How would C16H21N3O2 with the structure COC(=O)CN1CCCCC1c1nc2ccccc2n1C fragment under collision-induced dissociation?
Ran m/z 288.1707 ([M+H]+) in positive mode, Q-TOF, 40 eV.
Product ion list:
83.074 (24, C5H9N+), 96.081 (317, C6H10N+), 98.097 (29, C6H12N+), 128.071 (80, C6H10NO2+), 128.107 (44, C7H14NO+), 133.076 (291, C8H9N2+), 156.102 (999, C8H14NO2+)
Ion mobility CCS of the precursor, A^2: 165.9
